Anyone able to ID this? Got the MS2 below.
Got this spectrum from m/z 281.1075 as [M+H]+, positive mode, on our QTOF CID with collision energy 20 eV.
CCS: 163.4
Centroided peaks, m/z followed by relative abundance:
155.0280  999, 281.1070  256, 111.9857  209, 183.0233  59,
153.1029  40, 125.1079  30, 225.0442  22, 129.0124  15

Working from [M+H]+: M = 281.1075 - 1.0073 = 280.1002 Da.
Formula: C12H16N4O2S, +3.0 ppm, RDBE 7 (one of 31 candidates at 10 ppm).
Working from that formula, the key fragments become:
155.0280 C6H7N2OS+, loss of C6H10N2O
153.1029 C8H13N2O+, loss of C4H4N2OS
125.1079 C7H13N2+, loss of C5H4N2O2S
111.9857 C4H2NOS+, loss of C8H15N3O
For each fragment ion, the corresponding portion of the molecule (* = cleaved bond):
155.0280 *C(C)NC(=O)c1cscn1
153.1029 *C(C)c1nc(C(C)(C)C)no1
111.9857 *C(=O)c1cscn1
ID: CC(NC(=O)c1cscn1)c1nc(C(C)(C)C)no1  FORMULA: C12H16N4O2S
